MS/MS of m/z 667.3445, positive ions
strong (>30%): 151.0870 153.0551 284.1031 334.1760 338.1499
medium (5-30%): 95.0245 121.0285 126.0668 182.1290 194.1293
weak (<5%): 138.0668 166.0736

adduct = [2M+H]+
formula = C17H23N3O4
smiles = COC(=O)c1cc(CN(C)C(=O)c2cnn(C(C)(C)C)c2)oc1C
instrument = Bruker timsTOF Pro 2
collision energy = stepped 20/40/60 eV
ccs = 250.7
